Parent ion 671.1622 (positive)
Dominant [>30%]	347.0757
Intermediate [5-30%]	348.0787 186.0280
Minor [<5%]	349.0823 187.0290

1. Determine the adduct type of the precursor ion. [2M+Na]+
2. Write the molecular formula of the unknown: C16H12N4O4
3. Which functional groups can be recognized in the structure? pyridine, furan
4. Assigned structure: Cc1oc(-c2ccco2)nc1Cn1c(-c2ccccn2)noc1=O
5. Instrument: Bruker timsTOF Pro 2
6. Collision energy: 40 eV
7. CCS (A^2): 244.3
